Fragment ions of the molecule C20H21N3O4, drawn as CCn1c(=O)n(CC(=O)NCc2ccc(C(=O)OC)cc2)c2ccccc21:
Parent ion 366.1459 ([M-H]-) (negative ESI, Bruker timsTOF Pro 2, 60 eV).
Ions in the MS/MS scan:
161.0798	3
161.0723	13	C9H9N2O-
161.0686	5
133.0411	100	C7H5N2O-
132.0395	2
132.0346	5	C7H4N2O-
132.0317	8
131.0627	2	C8H7N2-
117.0464	23	C7H5N2-
76.0340	3	C6H4-
Ion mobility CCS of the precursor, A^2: 193.7
